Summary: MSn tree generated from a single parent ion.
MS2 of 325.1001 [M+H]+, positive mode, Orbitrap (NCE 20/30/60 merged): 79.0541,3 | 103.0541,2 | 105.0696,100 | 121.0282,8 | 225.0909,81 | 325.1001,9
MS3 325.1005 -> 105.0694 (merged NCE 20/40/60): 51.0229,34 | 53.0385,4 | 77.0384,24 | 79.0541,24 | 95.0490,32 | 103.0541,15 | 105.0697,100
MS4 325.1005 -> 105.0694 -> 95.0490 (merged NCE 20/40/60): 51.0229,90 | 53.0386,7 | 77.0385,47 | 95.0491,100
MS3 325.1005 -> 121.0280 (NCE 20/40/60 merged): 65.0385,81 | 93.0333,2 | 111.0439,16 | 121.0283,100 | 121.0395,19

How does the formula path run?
C18H17N2O2S+ -(C10H8N2O2S)-> C8H9+
C18H17N2O2S+ -(C11H12N2S)-> C7H5O2+
What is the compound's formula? C18H16N2O2S
Q: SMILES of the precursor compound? O=C(Nc1nccs1)c1ccc(OCCc2ccccc2)cc1
